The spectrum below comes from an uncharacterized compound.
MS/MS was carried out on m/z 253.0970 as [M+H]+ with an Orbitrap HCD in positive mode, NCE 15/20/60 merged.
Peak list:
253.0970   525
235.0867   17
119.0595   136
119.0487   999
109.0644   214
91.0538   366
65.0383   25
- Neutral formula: C15H12N2O2
- Report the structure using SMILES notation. Cc1ccc(C(=O)Nc2noc3ccccc23)cc1
- What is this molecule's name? BAMB-4
